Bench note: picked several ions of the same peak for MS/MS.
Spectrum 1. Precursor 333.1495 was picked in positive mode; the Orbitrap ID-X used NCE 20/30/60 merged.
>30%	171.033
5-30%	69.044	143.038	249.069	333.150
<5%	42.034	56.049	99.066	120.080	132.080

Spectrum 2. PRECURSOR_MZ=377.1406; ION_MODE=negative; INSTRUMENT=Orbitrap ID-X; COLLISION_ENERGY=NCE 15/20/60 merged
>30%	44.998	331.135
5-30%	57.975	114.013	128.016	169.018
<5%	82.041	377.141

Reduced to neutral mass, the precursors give 332.1422 from 333.1495 as [M+H]+, 332.1424 from 377.1406 as [M+HCOO]-.
Formula	C15H20N6OS
Fragments	from the [M+H]+ precursor, 171.033 C5H7N4OS+, 143.038 C4H7N4S+, 120.080 C8H10N+, 99.066 C3H7N4+, 42.034 C2H4N+
Smiles	c1cccc(N2CCN(C(=O)CSc3nnc(C)n3N)CC2)c1
